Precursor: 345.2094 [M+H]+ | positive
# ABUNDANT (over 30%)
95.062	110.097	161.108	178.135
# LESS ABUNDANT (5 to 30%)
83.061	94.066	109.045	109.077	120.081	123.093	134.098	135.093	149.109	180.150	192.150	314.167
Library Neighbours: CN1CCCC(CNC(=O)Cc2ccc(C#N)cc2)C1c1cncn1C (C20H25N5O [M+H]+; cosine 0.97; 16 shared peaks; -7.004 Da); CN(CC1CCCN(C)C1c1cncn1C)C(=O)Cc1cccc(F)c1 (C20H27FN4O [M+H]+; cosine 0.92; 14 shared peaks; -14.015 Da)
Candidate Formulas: C18H32O4S (0.0 ppm), C19H25FN4O (+2.6 ppm), C14H31F2N2O3P (-5.6 ppm), C16H31F3O2S (+7.1 ppm); 31 CHNOPSFCl formulas within 10 ppm
Formula: C19H25FN4O
Groups: amide; tertiary amine; benzene ring; piperidine; imidazole; aryl fluoride
Smiles: CN1CCCC(CNC(=O)Cc2ccccc2F)C1c1cncn1C
Instrument: Bruker timsTOF Pro 2
Collision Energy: 40 eV
Ccs: 180.8
